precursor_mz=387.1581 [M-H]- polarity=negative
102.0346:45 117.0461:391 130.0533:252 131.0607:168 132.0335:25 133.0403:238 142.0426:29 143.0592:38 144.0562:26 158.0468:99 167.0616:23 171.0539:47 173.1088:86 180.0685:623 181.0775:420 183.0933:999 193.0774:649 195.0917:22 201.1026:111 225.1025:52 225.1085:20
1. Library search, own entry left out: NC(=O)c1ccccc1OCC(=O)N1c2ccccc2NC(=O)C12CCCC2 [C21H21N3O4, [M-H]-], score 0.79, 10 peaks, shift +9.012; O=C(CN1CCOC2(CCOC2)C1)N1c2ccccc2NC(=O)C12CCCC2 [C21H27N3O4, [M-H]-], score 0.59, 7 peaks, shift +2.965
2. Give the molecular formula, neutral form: C21H20N6O2
3. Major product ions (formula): 183.0933 C12H11N2-, 181.0775 C12H9N2-, 180.0685 C12H8N2-, 130.0533 C8H6N2-, 117.0461 C7H5N2-
4. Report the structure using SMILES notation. O=C(Cn1nnc(-c2ccccc2)n1)N1c2ccccc2NC(=O)C12CCCC2
5. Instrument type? Bruker timsTOF Pro 2
6. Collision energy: 60 eV
7. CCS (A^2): 197.7
